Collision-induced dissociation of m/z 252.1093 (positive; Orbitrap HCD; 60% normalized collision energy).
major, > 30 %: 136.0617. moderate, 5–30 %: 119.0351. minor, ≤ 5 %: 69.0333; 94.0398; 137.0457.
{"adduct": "[M+H]+", "candidate_formulas": "C10H13N5O3 (+0.7 ppm), C10H21NO2S2 (+2.6 ppm), C7H14FN5O4 (-3.8 ppm); 4 CHNOPSFCl formulas within 5 ppm", "formula": "C10H13N5O3", "fragments": "136.0617 C5H6N5+, 119.0351 C5H3N4+", "np_class": "Carbohydrates > Nucleosides", "smiles": "Nc1ncnc2c1ncn2C1OC(CO)CC1O", "name": "Cordycepin"}
